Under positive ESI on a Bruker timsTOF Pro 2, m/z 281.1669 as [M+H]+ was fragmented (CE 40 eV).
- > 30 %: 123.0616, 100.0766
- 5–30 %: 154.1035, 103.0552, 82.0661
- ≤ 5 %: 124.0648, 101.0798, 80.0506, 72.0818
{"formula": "C15H21FN2O2", "smiles": "CC1OCCNC1C(=O)N(C)CCc1ccc(F)cc1", "name": "(2R,3S)-N-[2-(4-fluorophenyl)ethyl]-N,2-dimethylmorpholine-3-carboxamide"}
